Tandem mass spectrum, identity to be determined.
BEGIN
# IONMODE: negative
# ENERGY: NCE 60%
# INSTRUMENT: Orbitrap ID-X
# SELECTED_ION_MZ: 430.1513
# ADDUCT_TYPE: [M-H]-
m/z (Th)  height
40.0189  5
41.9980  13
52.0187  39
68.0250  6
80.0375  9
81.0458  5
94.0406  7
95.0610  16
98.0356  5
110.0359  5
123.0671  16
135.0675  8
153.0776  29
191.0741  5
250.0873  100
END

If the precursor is [M-H]-, then M = 430.1513 + 1.0073 = 431.1586 Da.
Q: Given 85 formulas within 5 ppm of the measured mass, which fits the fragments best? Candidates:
C18H22ClN9O2 +0.2 ppm, 100%
C17H22N9O3P +0.6 ppm, 100%
C23H21N5O4 -1.8 ppm, 100%
C14H23FN9O4P -2.1 ppm, 100%
Parsimony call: C23H21N5O4 (-1.8 ppm, RDBE 16) beats C18H22ClN9O2, which covers the fragments equally but needs more heteroatom kinds.
Identify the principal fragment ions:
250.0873 C16H12NO2-, loss of C7H8N4O2
153.0776 C6H9N4O-, loss of C17H11NO3
123.0671 C5H7N4-, loss of C18H13NO4
52.0187 C3H2N-, loss of C20H18N4O4
41.9980 CNO-, loss of C22H20N4O3; cyanate
Assign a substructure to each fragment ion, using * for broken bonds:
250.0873 *Nc1cccc(C#Cc2cccc(C(=O)OC)c2)c1
153.0776 *N1CCn2nnc(CO)c2C1
123.0671 *c1nnn2c1CN(*)CC2
Our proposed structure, COC(=O)c1cccc(C#Cc2cccc(NC(=O)N3CCn4nnc(CO)c4C3)c2)c1, matches the formula C23H21N5O4.
